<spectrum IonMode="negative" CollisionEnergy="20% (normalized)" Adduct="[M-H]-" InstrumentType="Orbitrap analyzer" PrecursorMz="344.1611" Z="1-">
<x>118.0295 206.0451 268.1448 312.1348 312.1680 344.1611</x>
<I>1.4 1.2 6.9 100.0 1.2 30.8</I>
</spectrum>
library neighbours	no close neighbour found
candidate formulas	C13H24ClN7O2 (+1.1 ppm), C18H23N3O4 (-1.4 ppm), C19H24FN3S (+2.5 ppm), C18H29ClFNS (-2.8 ppm); 24 CHNOPSFCl formulas within 5 ppm
formula	C18H23N3O4
fragments	312.1348 C17H18N3O3-, 268.1448 C16H18N3O-
neutral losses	CH4O (methanol) to 312.1348
groups	ester, amide, phenol, methoxy, benzene ring, pyrazole
smiles	CCC(CC)n1nccc1C(=O)NC(C(=O)OC)c1cccc(O)c1
